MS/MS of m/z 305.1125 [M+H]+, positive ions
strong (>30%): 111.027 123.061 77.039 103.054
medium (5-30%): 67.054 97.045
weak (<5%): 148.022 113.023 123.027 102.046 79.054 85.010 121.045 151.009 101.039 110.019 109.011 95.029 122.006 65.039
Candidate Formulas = C16H17FN2OS (+2.2 ppm), C18H15F3O (-7.5 ppm), C11H20N4O2S2 (+8.1 ppm); 50 CHNOPSFCl formulas within 10 ppm
Formula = C16H17FN2OS
Fragments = 123.061 C8H8F+, 111.027 C6H7S+, 103.054 C8H7+, 97.045 C6H6F+, 77.039 C6H5+
Diagnostic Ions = 77.039 = phenyl
Groups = urea, benzene ring, thiophene, aryl fluoride
Smiles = Cc1ccc(CNC(=O)N2CCc3sccc3C2)cc1F
Instrument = Bruker timsTOF Pro 2
Collision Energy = 60 eV
Ccs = 172.9
